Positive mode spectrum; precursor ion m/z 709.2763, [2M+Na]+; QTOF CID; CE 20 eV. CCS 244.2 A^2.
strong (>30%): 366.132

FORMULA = C20H17N5O
FRAGMENTS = 366.132 C20H17N5NaO+
